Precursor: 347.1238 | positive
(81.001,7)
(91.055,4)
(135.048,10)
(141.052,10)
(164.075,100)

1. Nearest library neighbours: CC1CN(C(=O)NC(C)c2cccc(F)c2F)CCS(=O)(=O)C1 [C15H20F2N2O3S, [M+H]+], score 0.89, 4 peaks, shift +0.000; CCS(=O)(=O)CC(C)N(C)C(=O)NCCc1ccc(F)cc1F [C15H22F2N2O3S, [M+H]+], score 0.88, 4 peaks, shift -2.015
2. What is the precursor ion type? [M+H]+
3. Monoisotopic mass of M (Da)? 346.1163
4. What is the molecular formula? C15H20F2N2O3S
5. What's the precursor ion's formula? C15H21F2N2O3S+
6. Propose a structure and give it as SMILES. CC1CN(C(=O)NCc2ccc(C(F)F)cc2)CCS(=O)(=O)C1
7. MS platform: Bruker timsTOF Pro 2
8. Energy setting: 20/40/60 eV combined
9. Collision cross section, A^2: 175.1
